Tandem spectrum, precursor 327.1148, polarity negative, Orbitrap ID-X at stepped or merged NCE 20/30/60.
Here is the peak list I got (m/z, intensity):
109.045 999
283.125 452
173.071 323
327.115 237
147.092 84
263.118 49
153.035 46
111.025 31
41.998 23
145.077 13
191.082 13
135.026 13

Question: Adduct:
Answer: [M-H]-
Question: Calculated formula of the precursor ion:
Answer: C18H16FN2O3-
Question: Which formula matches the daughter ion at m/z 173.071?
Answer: C10H9N2O-
Question: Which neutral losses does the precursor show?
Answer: CO2 (carbon dioxide) to 283.125
Question: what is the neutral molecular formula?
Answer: C18H17FN2O3
Question: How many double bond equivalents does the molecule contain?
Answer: 11
Question: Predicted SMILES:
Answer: c1cc(F)ccc1CC(=O)NCc1ccc(C(=O)O)c(C2CC2)n1
